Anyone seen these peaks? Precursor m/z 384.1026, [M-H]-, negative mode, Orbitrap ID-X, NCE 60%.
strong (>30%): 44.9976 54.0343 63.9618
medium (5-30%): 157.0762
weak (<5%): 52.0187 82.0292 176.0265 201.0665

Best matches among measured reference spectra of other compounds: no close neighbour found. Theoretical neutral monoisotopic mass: 385.1096. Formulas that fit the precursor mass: C19H19N3O4S (+0.6 ppm), C17H21FNO6P (+2.1 ppm), C14H26Cl2N3O3P (+2.6 ppm), C12H13F6N7O (+3.4 ppm), C17H24NO5PS (-3.6 ppm); 68 CHNOPSFCl formulas within 5 ppm. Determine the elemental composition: C19H19N3O4S. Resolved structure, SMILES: n1(C)nc(-c2ccccc2)cc1C(=O)N1CC(S(=O)(=O)Cc2ccco2)C1.
